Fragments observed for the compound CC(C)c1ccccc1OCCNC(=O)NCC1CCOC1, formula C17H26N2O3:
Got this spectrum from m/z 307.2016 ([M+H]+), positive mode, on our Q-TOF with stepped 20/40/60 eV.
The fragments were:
ProductMz,I [%],annotation
67.055,8,C5H7+
77.039,3,C6H5+
83.049,8,C5H7O+
85.065,11,C5H9O+
87.055,3,C3H7N2O+
91.054,3,C7H7+
95.049,2,C6H7O+
99.056,6,C4H7N2O+
102.092,71,C5H12NO+
119.050,3,C8H7O+
121.029,3,
138.092,3,C8H12NO+
153.103,4,C8H13N2O+
164.071,5,C9H10NO2+
171.114,64,C8H15N2O2+
180.139,100,C11H18NO+
307.203,72,C17H27N2O3+
CCS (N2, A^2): 175.7
